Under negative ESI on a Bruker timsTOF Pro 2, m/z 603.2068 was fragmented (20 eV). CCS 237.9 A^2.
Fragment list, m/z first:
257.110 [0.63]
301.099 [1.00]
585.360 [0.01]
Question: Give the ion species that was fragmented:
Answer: [2M-H]-
Question: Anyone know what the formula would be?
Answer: C16H15FN2O3
Question: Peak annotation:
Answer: 301.099 C16H14FN2O3-
